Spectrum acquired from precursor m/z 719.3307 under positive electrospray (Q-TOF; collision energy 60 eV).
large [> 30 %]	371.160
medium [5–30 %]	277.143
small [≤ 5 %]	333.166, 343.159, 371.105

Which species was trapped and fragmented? [2M+Na]+
Predicted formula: C19H20N6O
Name: 1-(6-phenylpyridazin-3-yl)-4-(1H-pyrazole-3-carbonyl)-1,4-diazepane
Can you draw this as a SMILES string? O=C(c1cc[nH]n1)N1CCCN(c2ccc(-c3ccccc3)nn2)CC1
